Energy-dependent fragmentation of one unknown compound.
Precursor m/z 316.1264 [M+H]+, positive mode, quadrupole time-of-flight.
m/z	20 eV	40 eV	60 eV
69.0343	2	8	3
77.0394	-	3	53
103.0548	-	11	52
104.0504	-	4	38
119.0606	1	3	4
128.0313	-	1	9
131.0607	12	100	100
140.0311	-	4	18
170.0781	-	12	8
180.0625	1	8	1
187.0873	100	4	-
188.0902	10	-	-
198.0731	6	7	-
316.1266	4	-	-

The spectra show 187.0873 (C11H11N2O+) as the strongest signal at low energy, with 131.0607 (C8H7N2+) taking its place at high energy.
For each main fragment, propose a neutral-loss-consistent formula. 187.0873 C11H11N2O+, 170.0781 C9H10F2N+, 140.0311 C7H4F2N+, 131.0607 C8H7N2+
Formula: C17H15F2N3O
Structure, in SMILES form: CC(Cn1ncc2ccccc21)C(=O)Nc1ccc(F)cc1F
